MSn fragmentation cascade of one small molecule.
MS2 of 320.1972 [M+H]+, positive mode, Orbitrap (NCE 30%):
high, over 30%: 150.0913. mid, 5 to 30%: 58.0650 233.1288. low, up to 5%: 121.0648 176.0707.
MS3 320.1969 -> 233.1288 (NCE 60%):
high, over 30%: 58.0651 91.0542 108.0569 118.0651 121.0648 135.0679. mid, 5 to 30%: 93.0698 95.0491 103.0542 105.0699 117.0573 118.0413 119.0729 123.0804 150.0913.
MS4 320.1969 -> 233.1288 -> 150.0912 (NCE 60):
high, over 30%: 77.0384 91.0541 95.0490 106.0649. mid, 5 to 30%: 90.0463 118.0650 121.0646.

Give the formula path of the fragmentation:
C17H26N3O3+ -(C4H9NO)-> C13H17N2O2+ -(C4H5NO)-> C9H12NO+
MolecularFormula: C17H25N3O3
In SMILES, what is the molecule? O=C(NCC(c1ccccc1OC)N1CCOCC1)NC1CC1
